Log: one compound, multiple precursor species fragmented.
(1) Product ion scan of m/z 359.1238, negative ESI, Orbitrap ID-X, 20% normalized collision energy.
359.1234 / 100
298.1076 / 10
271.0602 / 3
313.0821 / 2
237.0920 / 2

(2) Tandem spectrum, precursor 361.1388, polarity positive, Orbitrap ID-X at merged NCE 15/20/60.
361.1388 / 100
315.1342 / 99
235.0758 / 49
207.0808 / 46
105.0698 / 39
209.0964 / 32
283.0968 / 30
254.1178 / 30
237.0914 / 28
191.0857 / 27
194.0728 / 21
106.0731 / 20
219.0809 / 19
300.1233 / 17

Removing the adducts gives 360.1311 from 359.1238 as [M-H]-; 360.1315 from 361.1388 as [M+H]+.
Q: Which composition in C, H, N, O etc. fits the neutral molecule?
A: C18H20N2O6
Q: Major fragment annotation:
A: from the [M+H]+ precursor, 315.1342 C17H19N2O4+; 283.0968 C17H15O4+; 254.1178 C16H16NO2+; 237.0914 C16H13O2+; 235.0758 C16H11O2+
Q: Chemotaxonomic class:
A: Amino acids, peptides, and analogues
Q: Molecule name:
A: L,L-dityrosine
Q: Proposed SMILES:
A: NC(Cc1ccc(O)c(-c2cc(CC(N)C(=O)O)ccc2O)c1)C(=O)O
